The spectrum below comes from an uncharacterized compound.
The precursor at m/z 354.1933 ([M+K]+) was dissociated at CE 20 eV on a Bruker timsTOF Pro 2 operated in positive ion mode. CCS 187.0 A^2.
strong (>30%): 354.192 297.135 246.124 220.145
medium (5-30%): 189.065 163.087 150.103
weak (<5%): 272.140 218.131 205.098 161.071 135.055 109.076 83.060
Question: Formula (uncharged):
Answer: C19H29N3O
Question: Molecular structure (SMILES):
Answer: CN(C)CCC1CCN(C2CCc3ccccc3NC2=O)CC1
